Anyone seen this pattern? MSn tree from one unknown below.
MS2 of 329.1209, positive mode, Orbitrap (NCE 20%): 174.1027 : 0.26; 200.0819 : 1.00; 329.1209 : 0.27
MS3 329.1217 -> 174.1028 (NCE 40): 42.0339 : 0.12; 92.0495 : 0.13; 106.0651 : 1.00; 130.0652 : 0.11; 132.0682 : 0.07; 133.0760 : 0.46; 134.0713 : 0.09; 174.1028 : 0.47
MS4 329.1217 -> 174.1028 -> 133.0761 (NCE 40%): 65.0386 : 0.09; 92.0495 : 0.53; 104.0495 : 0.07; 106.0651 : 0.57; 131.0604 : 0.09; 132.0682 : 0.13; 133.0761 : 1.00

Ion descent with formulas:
C17H15F2N4O+ -(C7H3F2NO)-> C10H12N3+ -(C2H3N)-> C8H9N2+
The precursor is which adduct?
[M+H]+
Give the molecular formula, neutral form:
C17H14F2N4O
Predicted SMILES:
Cc1cc(NC(=O)Nc2ccc(F)c(F)c2)n(-c2ccccc2)n1
